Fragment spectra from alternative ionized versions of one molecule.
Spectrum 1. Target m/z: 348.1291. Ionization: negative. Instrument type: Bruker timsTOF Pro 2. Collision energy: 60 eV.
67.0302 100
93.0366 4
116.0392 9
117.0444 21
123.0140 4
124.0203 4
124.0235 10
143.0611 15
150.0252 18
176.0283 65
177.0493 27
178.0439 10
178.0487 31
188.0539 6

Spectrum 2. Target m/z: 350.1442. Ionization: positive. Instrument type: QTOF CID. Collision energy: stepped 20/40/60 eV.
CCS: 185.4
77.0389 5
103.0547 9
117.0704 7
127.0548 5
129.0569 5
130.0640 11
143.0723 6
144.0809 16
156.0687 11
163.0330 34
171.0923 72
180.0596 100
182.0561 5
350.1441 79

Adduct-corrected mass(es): 349.1364 from 348.1291 as [M-H]-, 349.1369 from 350.1442 as [M+H]+.
Q: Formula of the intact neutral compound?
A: C19H19N5S
Q: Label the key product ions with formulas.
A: from the [M+H]+ precursor, 180.0596 C8H10N3S+, 171.0923 C11H11N2+, 163.0330 C8H7N2S+, 156.0687 C10H8N2+, 103.0547 C8H7+
Q: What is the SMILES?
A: Cc1sc2ncnc(NC(C)c3cccc(-n4cccn4)c3)c2c1C
